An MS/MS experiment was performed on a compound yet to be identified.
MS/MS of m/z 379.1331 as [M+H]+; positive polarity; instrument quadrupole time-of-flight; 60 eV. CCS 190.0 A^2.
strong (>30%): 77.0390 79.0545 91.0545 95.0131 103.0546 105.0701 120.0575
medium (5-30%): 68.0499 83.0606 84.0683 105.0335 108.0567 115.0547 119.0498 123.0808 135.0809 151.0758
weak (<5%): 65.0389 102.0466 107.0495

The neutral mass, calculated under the [M+H]+ assumption, is 379.1331 - 1.0073 = 378.1258 Da.
Searched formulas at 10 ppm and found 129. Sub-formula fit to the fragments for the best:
C11H22N8O3S2 +0.5 ppm, 100%
C13H17F3N6O4 -1.4 ppm, 100%
C16H16F2N6O3 +1.7 ppm, 100%
C18H22N2O5S +2.3 ppm, 100%
C11H22N8O3S2 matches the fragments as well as C18H22N2O5S; still, the formula is C18H22N2O5S (+2.3 ppm, RDBE 9).
Product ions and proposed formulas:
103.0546 C8H7+, loss of C10H16N2O5S
95.0131 C5H3O2+, loss of C13H20N2O3S
91.0545 C7H7+, loss of C11H16N2O5S; benzyl/tropylium
79.0545 C6H7+, loss of C12H16N2O5S
77.0390 C6H5+, loss of C12H18N2O5S; phenyl
Explained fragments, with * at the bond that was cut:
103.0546 *c1ccc(*)c(CC)c1
95.0131 *C(=O)c1ccco1
These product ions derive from CCc1cc(S(=O)(=O)N2CCN(C(=O)c3ccco3)CC2)ccc1OC, molecular formula C18H22N2O5S.
